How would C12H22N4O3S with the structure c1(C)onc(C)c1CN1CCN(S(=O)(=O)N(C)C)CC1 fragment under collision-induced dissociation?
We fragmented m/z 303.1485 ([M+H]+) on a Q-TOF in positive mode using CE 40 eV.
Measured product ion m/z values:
{"ions": {"68.050": 91, "83.061": 6, "85.076": 6, "110.060": 100, "149.038": 16}}
